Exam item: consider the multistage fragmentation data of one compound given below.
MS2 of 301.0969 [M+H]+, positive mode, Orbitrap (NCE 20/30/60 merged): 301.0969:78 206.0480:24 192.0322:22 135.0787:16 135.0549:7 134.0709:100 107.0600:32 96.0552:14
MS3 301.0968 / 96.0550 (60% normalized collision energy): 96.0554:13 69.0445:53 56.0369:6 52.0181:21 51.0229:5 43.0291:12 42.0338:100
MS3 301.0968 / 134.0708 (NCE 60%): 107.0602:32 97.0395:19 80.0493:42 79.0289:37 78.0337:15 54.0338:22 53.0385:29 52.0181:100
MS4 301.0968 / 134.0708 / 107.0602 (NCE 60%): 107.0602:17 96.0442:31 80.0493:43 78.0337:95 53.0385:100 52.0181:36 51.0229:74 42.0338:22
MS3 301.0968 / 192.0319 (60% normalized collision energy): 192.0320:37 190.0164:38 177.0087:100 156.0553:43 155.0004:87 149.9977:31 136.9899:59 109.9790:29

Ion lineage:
C14H14ClN6+, minus C10H8ClN3 gives C4H6N3+
C14H14ClN6+, minus C7H6ClN3 gives C7H8N3+, minus CHN gives C6H7N2+
C14H14ClN6+, minus C5H7N3 gives C9H7ClN3+
Identify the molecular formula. C14H13ClN6
Any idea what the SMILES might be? CN(c1ncc(C#N)cc1Cl)C1CN(c2cnccn2)C1
